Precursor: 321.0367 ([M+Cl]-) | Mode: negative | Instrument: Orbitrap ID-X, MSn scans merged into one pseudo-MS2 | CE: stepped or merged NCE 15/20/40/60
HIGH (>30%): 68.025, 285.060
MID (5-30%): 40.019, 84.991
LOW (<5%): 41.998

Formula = C11H9F3N4O2
Neutral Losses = ClH (hydrogen chloride) to 285.060
Rdbe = 8
Smiles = O=C(NCc1ccc(OC(F)(F)F)cc1)c1cn[nH]n1
Name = N-{[4-(trifluoromethoxy)phenyl]methyl}-1H-1,2,3-triazole-4-carboxamide
